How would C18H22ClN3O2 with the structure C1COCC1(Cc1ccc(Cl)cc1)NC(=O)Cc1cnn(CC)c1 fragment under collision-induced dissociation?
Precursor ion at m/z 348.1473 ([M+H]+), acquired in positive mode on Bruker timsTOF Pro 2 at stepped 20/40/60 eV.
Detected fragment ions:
strong (>30%): 109.0764 [C6H9N2+] 125.0156 [C7H6Cl+] 348.1477 [C18H23ClN3O2+]
medium (5-30%): 81.0452 [C4H5N2+] 137.0712 [C7H9N2O+] 142.0779 [C11H10+] 154.0978 [C7H12N3O+] 177.0470 [C11H10Cl+] 212.0840 [C11H15ClNO+]
weak (<5%): 89.0392 [C7H5+] 99.0000 141.0701 [C11H9+] 195.0575 [C11H12ClO+]
CCS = 178.3
